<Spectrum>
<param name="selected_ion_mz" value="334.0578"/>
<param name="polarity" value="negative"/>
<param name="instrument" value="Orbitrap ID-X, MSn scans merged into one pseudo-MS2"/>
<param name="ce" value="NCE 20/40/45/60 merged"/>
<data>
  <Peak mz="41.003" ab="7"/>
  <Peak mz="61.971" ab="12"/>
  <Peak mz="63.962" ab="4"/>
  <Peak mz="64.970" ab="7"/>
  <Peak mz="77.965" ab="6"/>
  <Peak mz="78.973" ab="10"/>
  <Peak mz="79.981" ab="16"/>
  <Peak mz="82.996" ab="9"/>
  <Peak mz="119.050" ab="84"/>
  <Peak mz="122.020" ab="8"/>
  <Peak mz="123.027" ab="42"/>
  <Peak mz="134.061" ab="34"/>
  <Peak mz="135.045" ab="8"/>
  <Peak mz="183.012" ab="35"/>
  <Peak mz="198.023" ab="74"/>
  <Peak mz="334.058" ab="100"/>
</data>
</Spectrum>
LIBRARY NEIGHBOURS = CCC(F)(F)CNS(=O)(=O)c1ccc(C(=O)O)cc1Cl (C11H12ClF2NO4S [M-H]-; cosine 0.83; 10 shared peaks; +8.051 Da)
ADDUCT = [M-H]-
FORMULA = C16H17NO3S2
SMILES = CC(=O)c1cccc(S(=O)(=O)NCC2(c3cccs3)CC2)c1
